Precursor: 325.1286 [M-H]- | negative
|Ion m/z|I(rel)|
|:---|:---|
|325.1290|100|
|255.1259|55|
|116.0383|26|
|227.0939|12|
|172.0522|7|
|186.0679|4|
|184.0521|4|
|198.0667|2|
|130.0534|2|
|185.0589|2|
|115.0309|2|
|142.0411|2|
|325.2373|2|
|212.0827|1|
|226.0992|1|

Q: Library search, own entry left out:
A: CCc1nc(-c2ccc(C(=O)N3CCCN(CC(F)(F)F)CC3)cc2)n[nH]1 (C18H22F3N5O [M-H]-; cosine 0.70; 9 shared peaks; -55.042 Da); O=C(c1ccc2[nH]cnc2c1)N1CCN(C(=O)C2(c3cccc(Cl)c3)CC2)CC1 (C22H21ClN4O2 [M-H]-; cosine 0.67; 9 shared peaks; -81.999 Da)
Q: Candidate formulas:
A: C15H17F3N4O (+1.3 ppm), C16H22O7 (-2.1 ppm), C14H19FN4O4 (-9.7 ppm); 49 CHNOPSFCl formulas within 10 ppm
Q: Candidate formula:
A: C15H17F3N4O
Q: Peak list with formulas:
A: 255.1259 C14H15N4O-, 227.0939 C12H11N4O-, 186.0679 C10H8N3O-, 172.0522 C9H6N3O-, 116.0383 C7H4N2-
Q: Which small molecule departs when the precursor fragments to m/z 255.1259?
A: CHF3
Q: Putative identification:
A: 5-[4-(1,1,1-trifluoropropan-2-yl)piperazine-1-carbonyl]-1H-1,3-benzodiazole
Q: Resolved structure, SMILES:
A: CC(N1CCN(C(=O)c2ccc3[nH]cnc3c2)CC1)C(F)(F)F
Q: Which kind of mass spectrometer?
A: Bruker timsTOF Pro 2
Q: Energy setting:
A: stepped 20/40/60 eV
Q: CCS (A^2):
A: 178.0
